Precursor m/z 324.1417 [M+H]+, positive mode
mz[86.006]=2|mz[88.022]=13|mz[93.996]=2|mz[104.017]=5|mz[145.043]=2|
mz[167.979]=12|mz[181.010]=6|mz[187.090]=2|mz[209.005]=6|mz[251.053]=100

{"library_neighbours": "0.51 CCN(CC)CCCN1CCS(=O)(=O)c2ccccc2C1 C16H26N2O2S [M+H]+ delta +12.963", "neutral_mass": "323.1337", "formula": "C12H25N3O3S2", "fragments": "251.053 C8H15N2O3S2+; 209.005 C5H9N2O3S2+; 181.010 C4H9N2O2S2+; 104.017 C3H6NOS+; 88.022 C3H6NS+", "rdbe": "2", "groups": "amide, sulfonamide, thioether", "smiles": "CC(C)N(C)C(=O)C1CSCN1S(=O)(=O)N(C)C(C)C", "instrument": "Bruker timsTOF Pro 2", "collision_energy": "20/40/60 eV combined", "ccs": "258.9"}
